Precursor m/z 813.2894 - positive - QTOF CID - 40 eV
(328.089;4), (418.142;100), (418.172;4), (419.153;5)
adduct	[2M+Na]+
formula	C18H25N3O5S
